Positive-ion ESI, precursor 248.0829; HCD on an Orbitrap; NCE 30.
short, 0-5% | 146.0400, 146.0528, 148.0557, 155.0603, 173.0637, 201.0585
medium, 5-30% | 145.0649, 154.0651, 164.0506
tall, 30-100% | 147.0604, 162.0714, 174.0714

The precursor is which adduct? [M+H]+. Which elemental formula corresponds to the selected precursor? C12H11FN3O2+. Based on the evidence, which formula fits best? C12H10FN3O2. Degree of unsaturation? 9. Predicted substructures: carboxylic acid; benzene ring; aryl fluoride. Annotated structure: O=C(O)c1nnn(-c2cccc(F)c2)c1C1CC1. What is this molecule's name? 5-cyclopropyl-1-(3-fluorophenyl)-1H-1,2,3-triazole-4-carboxylic acid.
